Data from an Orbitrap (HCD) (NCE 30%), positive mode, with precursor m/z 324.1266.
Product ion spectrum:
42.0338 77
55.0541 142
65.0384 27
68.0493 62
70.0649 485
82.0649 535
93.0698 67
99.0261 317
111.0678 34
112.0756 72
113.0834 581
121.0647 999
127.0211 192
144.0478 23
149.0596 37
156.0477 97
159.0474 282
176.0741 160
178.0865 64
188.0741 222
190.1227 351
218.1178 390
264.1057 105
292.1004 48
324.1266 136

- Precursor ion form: [M+H]+
- Mass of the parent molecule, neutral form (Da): 323.1191
- Molecular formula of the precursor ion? C16H22NO4S+
- Assign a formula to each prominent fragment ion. 218.1178 C13H16NO2+; 121.0647 C8H9O+; 113.0834 C6H11NO+; 82.0649 C5H8N+; 70.0649 C4H8N+
- So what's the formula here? C16H21NO4S
- Predicted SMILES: COC(=O)CSC1CCN(C(=O)COc2ccc(C)cc2)C1
